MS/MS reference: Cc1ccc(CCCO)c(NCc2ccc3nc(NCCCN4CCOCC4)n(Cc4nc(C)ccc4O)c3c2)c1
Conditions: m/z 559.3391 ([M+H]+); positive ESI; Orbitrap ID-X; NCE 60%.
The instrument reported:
mass = [100.0756, 122.0600, 126.0912, 128.1068, 131.0603, 158.0712, 186.1026, 187.1104, 250.0975, 273.1714]
I = [12, 12, 5, 48, 5, 3, 100, 10, 36, 6]
ann = ["C5H10NO+", "C7H8NO+", "C7H12NO+", "C7H14NO+", "", "", "", "", "C15H12N3O+", "C15H21N4O+"]
